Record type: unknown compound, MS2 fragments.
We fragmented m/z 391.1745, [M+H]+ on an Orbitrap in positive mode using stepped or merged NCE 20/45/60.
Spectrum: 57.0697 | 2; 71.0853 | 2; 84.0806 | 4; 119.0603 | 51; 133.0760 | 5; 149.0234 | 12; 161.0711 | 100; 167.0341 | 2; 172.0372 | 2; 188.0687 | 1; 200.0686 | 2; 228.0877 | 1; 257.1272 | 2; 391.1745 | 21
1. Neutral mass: 390.1667
2. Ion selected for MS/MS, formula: C20H22F3N4O+
3. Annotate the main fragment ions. 161.0711 C9H9N2O+, 133.0760 C8H9N2+, 119.0603 C7H7N2+, 84.0806 C5H10N+
4. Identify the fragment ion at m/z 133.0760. C8H9N2+
5. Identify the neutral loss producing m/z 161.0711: C11H13F3N2
6. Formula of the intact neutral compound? C20H21F3N4O
7. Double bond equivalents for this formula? 11
8. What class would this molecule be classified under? Organoheterocyclic compounds > Diazinanes > Piperazines
9. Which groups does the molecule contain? tertiary amine; aniline nitrogen; benzene ring; piperazine; imidazole; trifluoromethyl
10. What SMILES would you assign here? O=c1[nH]c2ccccc2n1CCN1CCN(c2cccc(C(F)(F)F)c2)CC1
11. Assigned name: Flibanserin
